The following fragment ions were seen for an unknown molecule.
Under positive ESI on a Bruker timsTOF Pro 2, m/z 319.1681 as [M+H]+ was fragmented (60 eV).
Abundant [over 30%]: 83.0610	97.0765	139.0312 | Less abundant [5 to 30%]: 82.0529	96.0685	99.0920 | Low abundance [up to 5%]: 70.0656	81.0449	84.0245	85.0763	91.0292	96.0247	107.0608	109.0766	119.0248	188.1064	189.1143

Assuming [M+H]+, what neutral mass results? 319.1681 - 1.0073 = 318.1608 Da.
A 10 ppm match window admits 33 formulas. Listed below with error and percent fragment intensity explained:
C17H23ClN4 -0.9 ppm, 99%
C15H19FN6O +1.2 ppm, 100%
C15H22N6S -5.8 ppm, 99%
On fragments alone C15H19FN6O and C17H23ClN4 are a draw. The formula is C15H19FN6O (+1.2 ppm, RDBE 9).
MS2 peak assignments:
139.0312 C6H4FN2O+, loss of C9H16N4
99.0920 C5H11N2+, loss of C10H9FN4O
97.0765 C5H9N2+, loss of C10H11FN4O
83.0610 C4H7N2+, loss of C11H13FN4O
82.0529 C4H6N2+, loss of C11H14FN4O
Likely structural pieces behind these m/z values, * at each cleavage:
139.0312 *C(=O)Nc1ccncc1F
99.0920 *C1CN(*)CCN1C
97.0765 *C1CN(*)CCN1C
83.0610 *c1nccn1C
So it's CN1CCN(C(=O)Nc2ccncc2F)CC1c1nccn1C, which fits C15H19FN6O.
Alternative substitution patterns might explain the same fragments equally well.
